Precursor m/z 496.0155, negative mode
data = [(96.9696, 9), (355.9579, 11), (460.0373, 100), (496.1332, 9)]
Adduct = [M+Cl]-
Formula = C18H15N5O6S2
Fragments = 460.0373 C18H14N5O6S2-
Smiles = n1ccnc(OC)c1NS(=O)(=O)c1ccc(NC(=O)C=Cc2ccc([N+](=O)[O-])s2)cc1
Name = Necrosulfonamide
Instrument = Orbitrap ID-X
Collision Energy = NCE 15
